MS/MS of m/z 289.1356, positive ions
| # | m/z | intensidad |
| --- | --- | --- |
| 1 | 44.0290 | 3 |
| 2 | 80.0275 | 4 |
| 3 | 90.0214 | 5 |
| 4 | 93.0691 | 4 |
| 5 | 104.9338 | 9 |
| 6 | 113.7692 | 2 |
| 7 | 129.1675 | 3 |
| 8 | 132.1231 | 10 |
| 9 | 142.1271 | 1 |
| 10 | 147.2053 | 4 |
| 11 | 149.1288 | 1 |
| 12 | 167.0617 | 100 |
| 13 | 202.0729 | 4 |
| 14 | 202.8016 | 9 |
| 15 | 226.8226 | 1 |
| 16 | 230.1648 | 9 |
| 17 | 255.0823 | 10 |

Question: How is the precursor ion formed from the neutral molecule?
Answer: [M+H]+
Question: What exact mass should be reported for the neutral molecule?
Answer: 288.1274
Question: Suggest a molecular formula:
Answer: C16H17FN2O2
Question: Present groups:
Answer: amide, benzene ring, pyridine, aryl fluoride
Question: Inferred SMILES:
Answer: c1ccc(F)c(N(C)C(=O)COc2ccc(C)cc2C)n1
Question: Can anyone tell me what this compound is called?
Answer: 2-(2,4-dimethylphenoxy)-N-(3-fluoropyridin-2-yl)-N-methylacetamide
Question: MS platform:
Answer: Bruker timsTOF Pro 2
Question: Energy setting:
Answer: 20 eV
Question: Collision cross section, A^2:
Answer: 237.0
